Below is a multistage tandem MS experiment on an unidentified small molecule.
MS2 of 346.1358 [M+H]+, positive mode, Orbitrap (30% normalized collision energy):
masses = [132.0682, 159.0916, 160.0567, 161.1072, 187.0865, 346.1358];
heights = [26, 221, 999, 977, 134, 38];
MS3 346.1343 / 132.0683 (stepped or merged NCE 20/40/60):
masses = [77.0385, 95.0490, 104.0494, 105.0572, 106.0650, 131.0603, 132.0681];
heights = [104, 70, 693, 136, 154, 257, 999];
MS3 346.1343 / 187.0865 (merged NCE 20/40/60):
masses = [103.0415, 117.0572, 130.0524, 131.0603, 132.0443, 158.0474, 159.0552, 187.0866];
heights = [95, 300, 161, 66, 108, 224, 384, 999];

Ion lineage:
C18H18F2N3O2+, minus C10H10F2NO2 gives C8H8N2+
C18H18F2N3O2+, minus C7H7F2NO gives C11H11N2O+
Best-fit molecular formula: C18H17F2N3O2
SMILES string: CCn1cc(NC(=O)Nc2ccc(OC(F)F)cc2)c2ccccc21
